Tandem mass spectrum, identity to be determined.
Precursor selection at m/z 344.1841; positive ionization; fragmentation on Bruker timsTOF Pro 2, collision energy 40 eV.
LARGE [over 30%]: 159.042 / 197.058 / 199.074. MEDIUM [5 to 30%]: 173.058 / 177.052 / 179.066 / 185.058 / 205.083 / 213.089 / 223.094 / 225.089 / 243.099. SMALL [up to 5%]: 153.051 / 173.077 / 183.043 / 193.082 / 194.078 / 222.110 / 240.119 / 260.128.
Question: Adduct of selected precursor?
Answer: [M+H]+
Question: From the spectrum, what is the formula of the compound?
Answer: C18H24F3NO2
Question: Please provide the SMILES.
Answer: CCC(C)C(=O)NCC1(c2cccc(C(F)(F)F)c2)CCOCC1
